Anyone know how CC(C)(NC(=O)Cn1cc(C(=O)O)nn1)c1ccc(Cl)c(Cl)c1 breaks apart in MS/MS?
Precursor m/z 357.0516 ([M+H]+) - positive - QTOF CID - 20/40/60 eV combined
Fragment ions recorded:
m/z (Th) = 97.0402 125.0354 153.0417 158.9770 187.0082 339.0406 357.0509
intensity = 0.19 0.11 0.09 0.89 1.00 0.34 0.32
